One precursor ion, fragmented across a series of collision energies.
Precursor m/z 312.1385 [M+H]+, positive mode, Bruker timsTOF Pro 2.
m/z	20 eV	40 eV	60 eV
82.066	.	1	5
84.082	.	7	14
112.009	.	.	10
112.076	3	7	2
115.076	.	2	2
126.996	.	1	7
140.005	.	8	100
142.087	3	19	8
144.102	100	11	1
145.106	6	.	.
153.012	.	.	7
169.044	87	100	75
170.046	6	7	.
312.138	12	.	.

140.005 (C5H4N2OS+) becomes the base peak at high energy, while 144.102 (C7H14NO2+) holds that role at low energy.
Q: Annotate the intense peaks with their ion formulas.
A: 169.044 C7H9N2OS+; 144.102 C7H14NO2+; 142.087 C7H12NO2+; 140.005 C5H4N2OS+; 112.009 C4H4N2S+; 84.082 C5H10N+
Q: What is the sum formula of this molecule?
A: C14H21N3O3S
Q: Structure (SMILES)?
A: CCCc1csc(NC(=O)N2CCCC(C(=O)OC)C2)n1
